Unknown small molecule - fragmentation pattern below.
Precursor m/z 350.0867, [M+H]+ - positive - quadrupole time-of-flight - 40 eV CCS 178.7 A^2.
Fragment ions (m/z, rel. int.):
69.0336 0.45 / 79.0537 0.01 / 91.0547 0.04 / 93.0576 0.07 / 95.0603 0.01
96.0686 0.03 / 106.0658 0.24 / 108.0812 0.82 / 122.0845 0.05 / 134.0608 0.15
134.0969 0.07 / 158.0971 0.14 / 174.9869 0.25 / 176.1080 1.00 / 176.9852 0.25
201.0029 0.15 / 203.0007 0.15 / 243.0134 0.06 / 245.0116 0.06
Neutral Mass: 349.0790
Formula: C16H20BrN3O
Smiles: c1(NC(=O)CC(C)n2nc(C)c(Br)c2C)ccc(C)cc1
